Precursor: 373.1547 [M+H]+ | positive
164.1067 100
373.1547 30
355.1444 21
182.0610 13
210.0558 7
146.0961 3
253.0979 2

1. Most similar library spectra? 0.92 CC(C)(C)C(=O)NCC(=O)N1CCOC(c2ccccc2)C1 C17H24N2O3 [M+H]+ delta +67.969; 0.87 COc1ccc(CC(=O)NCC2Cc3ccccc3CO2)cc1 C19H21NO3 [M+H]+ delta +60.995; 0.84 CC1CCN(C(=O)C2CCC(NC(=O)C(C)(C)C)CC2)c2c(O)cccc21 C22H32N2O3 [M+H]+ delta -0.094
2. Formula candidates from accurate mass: C14H22FN6O3P (-0.2 ppm), C12H25FN4O6S (-1.2 ppm), C20H21FN2O4 (-3.0 ppm), C9H22F5N6O2P (+3.3 ppm); 50 CHNOPSFCl formulas within 5 ppm
3. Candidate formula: C20H21FN2O4
4. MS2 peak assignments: 355.1444 C20H20FN2O3+; 182.0610 C9H9FNO2+; 164.1067 C10H14NO+
5. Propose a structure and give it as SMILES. O=C(COc1ccc(F)cc1)NCC(=O)N1CCOC(c2ccccc2)C1
6. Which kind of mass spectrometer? Orbitrap ID-X
7. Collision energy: NCE 20
